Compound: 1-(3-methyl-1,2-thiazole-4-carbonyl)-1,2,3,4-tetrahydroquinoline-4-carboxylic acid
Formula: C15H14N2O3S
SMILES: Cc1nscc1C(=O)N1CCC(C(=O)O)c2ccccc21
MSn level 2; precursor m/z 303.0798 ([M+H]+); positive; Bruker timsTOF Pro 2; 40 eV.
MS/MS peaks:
peak_mz;Abundance %;annotation
126.0014;40;C5H4NOS+
132.0816;12;C9H10N+
184.0222;10;
222.0376;24;
225.0253;10;C13H7NOS+
226.0327;37;C13H8NOS+
238.0329;15;C14H8NOS+
240.0487;100;C14H10NOS+
Ion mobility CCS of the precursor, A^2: 166.2
